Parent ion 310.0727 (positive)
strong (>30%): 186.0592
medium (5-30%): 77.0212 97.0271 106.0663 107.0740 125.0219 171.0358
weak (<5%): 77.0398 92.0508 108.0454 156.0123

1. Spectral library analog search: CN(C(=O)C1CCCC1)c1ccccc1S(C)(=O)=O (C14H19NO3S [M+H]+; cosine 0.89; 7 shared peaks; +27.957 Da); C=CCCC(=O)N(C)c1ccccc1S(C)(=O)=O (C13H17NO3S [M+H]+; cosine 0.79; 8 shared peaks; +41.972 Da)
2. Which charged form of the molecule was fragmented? [M+H]+
3. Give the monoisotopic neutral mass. 309.0646
4. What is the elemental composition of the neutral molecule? C12H14F3NO3S
5. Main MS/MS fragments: 125.0219 C4H4F3O+; 97.0271 C3H4F3+; 77.0212 C3H3F2+
6. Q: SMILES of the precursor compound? CN(C(=O)CCC(F)(F)F)c1ccccc1S(C)(=O)=O
7. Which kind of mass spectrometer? Bruker timsTOF Pro 2
8. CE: 20/40/60 eV combined
9. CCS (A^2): 157.0
